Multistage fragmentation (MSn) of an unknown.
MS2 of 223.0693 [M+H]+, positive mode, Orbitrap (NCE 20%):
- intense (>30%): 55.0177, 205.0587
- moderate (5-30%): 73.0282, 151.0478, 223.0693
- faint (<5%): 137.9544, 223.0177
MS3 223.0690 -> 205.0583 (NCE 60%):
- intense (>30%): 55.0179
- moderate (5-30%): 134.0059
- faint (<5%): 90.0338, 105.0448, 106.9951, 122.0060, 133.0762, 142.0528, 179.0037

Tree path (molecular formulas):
C8H10F3N2O2+ -(H2O)-> C8H8F3N2O+
Formula	C8H9F3N2O2
Smiles	C(CC(=O)O)n1nc(C(F)(F)F)cc1C
Name	3-[5-methyl-3-(trifluoromethyl)-1H-pyrazol-1-yl]propanoic acid
